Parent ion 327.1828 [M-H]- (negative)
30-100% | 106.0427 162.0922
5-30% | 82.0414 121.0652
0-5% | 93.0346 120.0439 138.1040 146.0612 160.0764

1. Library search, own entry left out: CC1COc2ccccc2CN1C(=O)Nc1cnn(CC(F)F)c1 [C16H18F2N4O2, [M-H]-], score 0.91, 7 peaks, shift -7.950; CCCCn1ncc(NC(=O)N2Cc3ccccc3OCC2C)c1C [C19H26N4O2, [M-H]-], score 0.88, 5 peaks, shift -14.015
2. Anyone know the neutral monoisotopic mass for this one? 328.1899
3. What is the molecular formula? C18H24N4O2
4. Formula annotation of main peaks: 162.0922 C10H12NO-; 121.0652 C8H9O-; 93.0346 C6H5O-; 82.0414 C3H4N3-
5. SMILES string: CC1COc2ccccc2CN1C(=O)Nc1ccnn1C(C)(C)C
6. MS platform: Bruker timsTOF Pro 2
7. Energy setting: 40 eV
8. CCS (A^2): 182.6
